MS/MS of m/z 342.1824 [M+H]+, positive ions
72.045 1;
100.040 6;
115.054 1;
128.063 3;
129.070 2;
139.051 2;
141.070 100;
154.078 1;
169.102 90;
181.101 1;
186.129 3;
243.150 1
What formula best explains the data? C19H23N3O3
Major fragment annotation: 186.129 C13H16N+; 169.102 C13H13+; 141.070 C11H9+; 100.040 C4H6NO2+
Candidate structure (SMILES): CC(=O)NCC(=O)NCC(=O)NC(C)Cc1ccc2ccccc2c1
Instrument: Bruker timsTOF Pro 2
Collision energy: 40 eV
CCS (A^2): 178.0
